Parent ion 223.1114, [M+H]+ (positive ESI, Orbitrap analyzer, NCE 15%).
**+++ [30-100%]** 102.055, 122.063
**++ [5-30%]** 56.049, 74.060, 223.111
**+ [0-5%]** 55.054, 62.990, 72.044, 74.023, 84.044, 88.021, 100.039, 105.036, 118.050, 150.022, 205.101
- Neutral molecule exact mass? 222.1038
- Which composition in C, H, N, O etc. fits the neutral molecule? C8H18N2O3S
- What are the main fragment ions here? 122.063 C4H12NOS+; 102.055 C4H8NO2+; 56.049 C3H6N+
- Ontology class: Organic acids and derivatives > Carboxylic acids and derivatives > Amino acids, peptides, and analogues
- Top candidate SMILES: CCCCS(=N)(=O)CCC(N)C(=O)O
- Name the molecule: l-buthionine sulfoximine
